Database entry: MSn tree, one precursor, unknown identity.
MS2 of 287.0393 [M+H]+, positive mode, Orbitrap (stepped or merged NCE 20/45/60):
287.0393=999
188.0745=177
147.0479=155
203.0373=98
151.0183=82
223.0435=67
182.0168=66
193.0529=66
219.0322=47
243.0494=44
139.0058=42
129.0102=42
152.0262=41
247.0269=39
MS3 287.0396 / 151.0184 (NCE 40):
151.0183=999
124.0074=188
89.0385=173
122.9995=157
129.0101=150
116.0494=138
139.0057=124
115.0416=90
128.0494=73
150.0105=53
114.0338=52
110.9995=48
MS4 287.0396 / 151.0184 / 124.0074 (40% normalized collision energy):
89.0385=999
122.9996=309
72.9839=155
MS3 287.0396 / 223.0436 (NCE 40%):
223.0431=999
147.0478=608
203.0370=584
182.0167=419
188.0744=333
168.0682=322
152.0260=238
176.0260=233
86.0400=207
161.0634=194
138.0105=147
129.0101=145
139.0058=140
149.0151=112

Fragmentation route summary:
C12H10ClF2N2O2+, minus CHFO2 gives C11H9ClFN2+
Question: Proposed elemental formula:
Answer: C12H9ClF2N2O2
Question: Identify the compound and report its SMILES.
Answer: c1(C(=O)O)c(C)nn(-c2ccccc2Cl)c1C(F)F
